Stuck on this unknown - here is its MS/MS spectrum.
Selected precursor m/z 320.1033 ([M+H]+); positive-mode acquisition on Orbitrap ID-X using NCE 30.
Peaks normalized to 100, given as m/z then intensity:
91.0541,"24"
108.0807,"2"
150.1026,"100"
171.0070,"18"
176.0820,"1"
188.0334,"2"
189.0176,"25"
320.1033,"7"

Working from [M+H]+: M = 320.1033 - 1.0073 = 319.0960 Da.
At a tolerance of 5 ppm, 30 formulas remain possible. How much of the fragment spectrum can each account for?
C10H15ClFN7O2 +0.1 ppm, 100%
C9H15FN7O3P +0.7 ppm, 100%
C13H14ClN7O +3.7 ppm, 100%
Tied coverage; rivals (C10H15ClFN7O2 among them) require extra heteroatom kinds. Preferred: C13H14ClN7O, +3.7 ppm, RDBE 10.
Fragment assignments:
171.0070 C5H4ClN4O+, loss of C8H11N3
150.1026 C8H12N3+, loss of C5H3ClN4O
91.0541 C7H7+, loss of C6H8ClN7O; benzyl/tropylium
For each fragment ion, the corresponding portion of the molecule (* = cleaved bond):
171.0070 *C(=O)c1nc(Cl)c(N)nc1N
150.1026 *NC(N)=NCc1ccccc1
91.0541 *Cc1ccccc1
Structural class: Diazines / Pyrazines
Confirmed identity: Benzamil, C13H14ClN7O, Nc1nc(N)c(C(=O)NC(N)=NCc2ccccc2)nc1Cl
